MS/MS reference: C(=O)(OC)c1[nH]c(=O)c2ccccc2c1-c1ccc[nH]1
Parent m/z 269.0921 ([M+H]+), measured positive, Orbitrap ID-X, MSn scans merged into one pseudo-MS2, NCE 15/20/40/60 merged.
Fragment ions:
77.0386 Th, 3 [C6H5+]
114.0339 Th, 6 [C8H4N+]
127.0543 Th, 5
128.0495 Th, 3 [C9H6N+]
145.0649 Th, 3
154.0652 Th, 33
155.0604 Th, 6
164.0496 Th, 3
166.0654 Th, 3
170.0240 Th, 2 [C10H4NO2+]
181.0763 Th, 43 [C12H9N2+]
192.0685 Th, 5 [C13H8N2+]
193.0764 Th, 11 [C13H9N2+]
209.0714 Th, 11 [C13H9N2O+]
237.0661 Th, 100 [C14H9N2O2+]
269.0925 Th, 7 [C15H13N2O3+]
